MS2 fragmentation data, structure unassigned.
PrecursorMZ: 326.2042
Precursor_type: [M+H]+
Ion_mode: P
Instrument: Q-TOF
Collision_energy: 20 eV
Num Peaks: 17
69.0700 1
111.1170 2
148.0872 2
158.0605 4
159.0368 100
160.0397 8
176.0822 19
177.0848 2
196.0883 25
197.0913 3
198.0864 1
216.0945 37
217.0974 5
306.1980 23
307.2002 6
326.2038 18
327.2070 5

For [M+H]+ the neutral molecule weighs 326.2042 - 1.0073 = 325.1969.
Formula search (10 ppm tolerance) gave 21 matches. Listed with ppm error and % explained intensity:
C12H31N5OS2 -0.2 ppm, 59%
C19H29ClFN -1.0 ppm, 78%
C17H25F2N3O +1.1 ppm, 86%
C11H27N5O6 +2.4 ppm, 57%
m/z 176.0822 is explained by C17H25F2N3O as C9H10N3O+; no subformula of C19H29ClFN matches it.
Consensus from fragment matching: C17H25F2N3O (+1.1 ppm error, RDBE 6).
Fragment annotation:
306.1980 C17H25FN3O+, loss of hydrogen fluoride (FH)
216.0945 C9H12F2N3O+, loss of C8H14
196.0883 C9H11FN3O+, loss of C8H15F
176.0822 C9H10N3O+, loss of C8H16F2
159.0368 C6H5F2N2O+, loss of C11H21N
Cleavage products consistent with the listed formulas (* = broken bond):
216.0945 *N(C(=O)c1cnn(C)c1C(F)F)C1CC1
159.0368 *C(=O)c1cnn(C)c1C(F)F
Formula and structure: C17H25F2N3O; CCC1CCC(N(C(=O)c2cnn(C)c2C(F)F)C2CC2)CC1
